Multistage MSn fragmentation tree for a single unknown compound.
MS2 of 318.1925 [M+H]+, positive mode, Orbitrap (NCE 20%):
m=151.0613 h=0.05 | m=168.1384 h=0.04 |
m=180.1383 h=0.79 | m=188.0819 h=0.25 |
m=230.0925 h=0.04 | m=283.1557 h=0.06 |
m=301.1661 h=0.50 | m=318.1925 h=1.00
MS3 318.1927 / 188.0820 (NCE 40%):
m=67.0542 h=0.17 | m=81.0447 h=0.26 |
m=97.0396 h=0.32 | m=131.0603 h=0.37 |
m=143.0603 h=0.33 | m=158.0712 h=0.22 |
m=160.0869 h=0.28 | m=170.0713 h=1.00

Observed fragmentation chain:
C16H24N5O2+, minus C6H14N2O gives C10H10N3O+
- Molecular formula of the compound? C16H23N5O2
- What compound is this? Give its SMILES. NC(=O)c1nccnc1N1CCC(CC(=O)N2CCCC2)CC1
